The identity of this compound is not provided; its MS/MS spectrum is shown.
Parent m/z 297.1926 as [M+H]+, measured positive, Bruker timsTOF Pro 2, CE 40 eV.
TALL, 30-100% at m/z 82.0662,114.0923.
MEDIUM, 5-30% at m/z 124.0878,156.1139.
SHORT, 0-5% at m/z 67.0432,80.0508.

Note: [M+H]+ assumed; M = 297.1926 - 1.0073 = 296.1853 Da.
Considering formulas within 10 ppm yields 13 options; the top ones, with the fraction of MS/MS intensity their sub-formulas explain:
C14H24N4O3 +1.6 ppm, 100%
C12H29N2O4P -4.0 ppm, 51%
C8H25N8O2P +5.1 ppm, 99%
C12H21FN8 -6.7 ppm, 61%
C12H23F3N4O +9.9 ppm, 100%
Result: C14H24N4O3 (+1.6 ppm, RDBE 5). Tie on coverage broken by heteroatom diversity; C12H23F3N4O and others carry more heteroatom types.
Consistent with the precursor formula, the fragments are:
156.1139 C7H14N3O+, loss of C7H11NO2
124.0878 C6H10N3+, loss of C8H15NO3
114.0923 C6H12NO+, loss of C8H13N3O2
82.0662 C5H8N+, loss of C9H17N3O3
Candidate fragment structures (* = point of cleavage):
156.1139 *Nc1cc(CCOC)nn1C
124.0878 *CCc1cc(N*)n(C)n1
114.0923 *C1CC(OC)CN1C
82.0662 *C1CC(*)N(C)C1
The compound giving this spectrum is (2S,4S)-4-methoxy-N-[3-(2-methoxyethyl)-1-methyl-1H-pyrazol-5-yl]-1-methylpyrrolidine-2-carboxamide, C14H24N4O3, SMILES C1(OC)CC(C(=O)Nc2cc(CCOC)nn2C)N(C)C1.
